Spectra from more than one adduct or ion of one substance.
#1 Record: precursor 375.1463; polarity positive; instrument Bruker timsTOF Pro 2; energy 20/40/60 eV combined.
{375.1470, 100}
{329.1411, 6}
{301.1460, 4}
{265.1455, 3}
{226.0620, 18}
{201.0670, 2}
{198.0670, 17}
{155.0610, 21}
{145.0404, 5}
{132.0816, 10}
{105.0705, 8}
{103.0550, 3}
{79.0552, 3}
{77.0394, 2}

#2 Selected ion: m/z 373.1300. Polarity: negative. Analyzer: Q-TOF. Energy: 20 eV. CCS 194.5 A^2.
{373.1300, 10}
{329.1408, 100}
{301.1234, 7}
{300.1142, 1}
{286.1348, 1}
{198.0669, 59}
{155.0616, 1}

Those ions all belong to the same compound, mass 374.1390 from 375.1463 as [M+H]+, 374.1373 from 373.1300 as [M-H]-.
FORMULA: C21H18N4O3
FRAGMENTS: from the [M+H]+ precursor, 329.1411 C20H17N4O+; 301.1460 C19H17N4+; 105.0705 C8H9+; 103.0550 C8H7+; 79.0552 C6H7+
SMILES: CCc1ccc(-c2nn3c(CCC(=O)O)nc4ccccc4c3nc2=O)cc1
